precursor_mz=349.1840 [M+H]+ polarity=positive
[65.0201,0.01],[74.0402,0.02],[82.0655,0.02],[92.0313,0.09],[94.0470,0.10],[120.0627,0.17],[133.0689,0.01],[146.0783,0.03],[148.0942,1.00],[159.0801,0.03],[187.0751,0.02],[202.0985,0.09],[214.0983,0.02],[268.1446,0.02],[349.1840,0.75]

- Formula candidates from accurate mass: C18H22F2N4O (+1.6 ppm), C12H24N6O6 (+2.8 ppm), C18H25FN4S (-4.8 ppm), C11H25N8O3P (-5.7 ppm); 45 CHNOPSFCl formulas within 10 ppm
- Elemental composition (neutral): C18H22F2N4O
- Looking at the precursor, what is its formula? C18H23F2N4O+
- Assign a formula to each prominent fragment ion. 202.0985 C11H12N3O+; 148.0942 C7H12F2N+; 146.0783 C7H10F2N+; 120.0627 C5H8F2N+; 94.0470 C3H6F2N+; 92.0313 C3H4F2N+
- double_bond_equivalents: 9
- Assigned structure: COc1ccc(-c2ccnc(NC3CCN(CC(F)F)CC3)n2)cc1
- Which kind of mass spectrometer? Bruker timsTOF Pro 2
- Collision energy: stepped 20/40/60 eV
- Collision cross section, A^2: 181.7
